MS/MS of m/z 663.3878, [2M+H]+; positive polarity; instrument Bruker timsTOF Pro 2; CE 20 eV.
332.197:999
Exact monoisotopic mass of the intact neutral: 331.1896
Based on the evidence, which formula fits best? C18H25N3O3
Ring/double-bond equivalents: 8
